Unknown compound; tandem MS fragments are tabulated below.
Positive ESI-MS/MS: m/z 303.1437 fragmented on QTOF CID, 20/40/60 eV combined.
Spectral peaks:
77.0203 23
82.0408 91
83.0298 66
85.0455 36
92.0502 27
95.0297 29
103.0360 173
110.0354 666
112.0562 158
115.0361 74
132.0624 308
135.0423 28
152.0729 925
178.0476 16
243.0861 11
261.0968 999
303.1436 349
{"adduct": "[M+H]+", "neutral_losses": "C3H6 (propene) to 261.0968", "formula": "C13H17F3N4O", "smiles": "CC(C)n1nccc1NC(=O)N1CC2CC2(C(F)(F)F)C1"}
